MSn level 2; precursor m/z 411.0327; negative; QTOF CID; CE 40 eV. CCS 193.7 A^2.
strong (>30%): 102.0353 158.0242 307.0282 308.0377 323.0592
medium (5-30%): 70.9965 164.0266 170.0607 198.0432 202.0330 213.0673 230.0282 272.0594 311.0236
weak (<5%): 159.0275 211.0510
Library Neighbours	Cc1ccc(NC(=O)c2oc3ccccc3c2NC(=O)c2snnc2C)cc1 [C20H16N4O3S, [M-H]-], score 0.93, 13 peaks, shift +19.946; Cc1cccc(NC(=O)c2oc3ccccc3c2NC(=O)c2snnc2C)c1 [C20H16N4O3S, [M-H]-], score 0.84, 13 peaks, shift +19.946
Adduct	[M-H]-
Neutral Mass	412.0397
Formula	C19H13ClN4O3S
Precursor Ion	C19H12ClN4O3S-
Fragments	311.0236 C16H8ClN2O3-, 158.0242 C9H4NO2-, 102.0353 C7H4N-
Smiles	Cc1nnsc1C(=O)Nc1c(C(=O)Nc2cccc(Cl)c2)oc2ccccc12
Name	N-{2-[(3-chlorophenyl)carbamoyl]-1-benzofuran-3-yl}-4-methyl-1,2,3-thiadiazole-5-carboxamide
